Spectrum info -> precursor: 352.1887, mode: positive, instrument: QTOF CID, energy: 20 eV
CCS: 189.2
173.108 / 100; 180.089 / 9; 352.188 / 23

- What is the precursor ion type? [M+H]+
- Which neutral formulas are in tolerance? C20H24F3NO (+1.2 ppm), C15H22FN7O2 (-1.4 ppm), C18H21N7O (+1.9 ppm); 40 CHNOPSFCl formulas within 10 ppm
- Write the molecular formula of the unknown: C18H21N7O
- Precursor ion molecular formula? C18H22N7O+
- Annotated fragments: 180.089 C7H10N5O+; 173.108 C11H13N2+
- Candidate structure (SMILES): CCn1c(C(C)Nc2cc(COC)nc3ncnn23)nc2ccccc21
